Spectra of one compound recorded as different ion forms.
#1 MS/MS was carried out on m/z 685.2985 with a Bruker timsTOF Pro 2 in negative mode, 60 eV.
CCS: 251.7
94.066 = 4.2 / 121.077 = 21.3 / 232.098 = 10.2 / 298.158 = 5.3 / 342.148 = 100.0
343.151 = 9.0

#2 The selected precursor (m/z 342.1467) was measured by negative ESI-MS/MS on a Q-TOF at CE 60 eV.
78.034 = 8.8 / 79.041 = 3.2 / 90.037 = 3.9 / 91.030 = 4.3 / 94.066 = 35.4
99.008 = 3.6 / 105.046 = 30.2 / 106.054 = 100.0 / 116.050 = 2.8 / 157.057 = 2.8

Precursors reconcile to 343.1529 from 685.2985 as [2M-H]-, 343.1540 from 342.1467 as [M-H]-.
- Formula: C18H21N3O4
- Which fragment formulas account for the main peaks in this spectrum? from the [M-H]- precursor, 106.054 C6H6N2-, 105.046 C6H5N2-, 91.030 C5H3N2-, 90.037 C6H4N-, 78.034 C5H4N-
- Tentative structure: COCc1cccc(CN2C(=O)CC(C(=O)O)C2c2cnn(C)c2)c1
